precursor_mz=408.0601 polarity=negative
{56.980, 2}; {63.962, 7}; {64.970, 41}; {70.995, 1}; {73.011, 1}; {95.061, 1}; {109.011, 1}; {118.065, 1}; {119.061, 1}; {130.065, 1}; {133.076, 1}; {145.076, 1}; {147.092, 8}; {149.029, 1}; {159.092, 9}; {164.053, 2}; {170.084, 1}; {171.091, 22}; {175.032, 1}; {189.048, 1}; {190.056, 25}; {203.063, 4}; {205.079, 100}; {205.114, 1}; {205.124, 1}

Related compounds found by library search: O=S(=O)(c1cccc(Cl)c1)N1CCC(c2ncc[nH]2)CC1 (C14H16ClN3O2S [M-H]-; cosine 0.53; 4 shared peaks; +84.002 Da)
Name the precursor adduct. [M-H]-
Which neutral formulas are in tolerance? C12H21F2NO8S2 (-0.7 ppm), C18H20ClN3O2S2 (-2.9 ppm), C26H16ClNS (-4.5 ppm); 112 CHNOPSFCl formulas within 5 ppm
What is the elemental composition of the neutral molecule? C18H20ClN3O2S2
Double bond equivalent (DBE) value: 10
Chemical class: Benzenoids > Benzene and substituted derivatives > Halobenzenes
Putative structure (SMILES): Cc1[nH]nc(-c2c(C)sc(C)c2S(=O)(=O)NCc2ccc(Cl)cc2)c1C
Which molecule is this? N-[(4-CHLOROPHENYL)METHYL]-4-(3,4-DIMETHYL-1H-PYRAZOL-5-YL)-2,5-DIMETHYLTHIOPHENE-3-SULFONAMIDE
Instrument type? Orbitrap ID-X
Energy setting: NCE 60
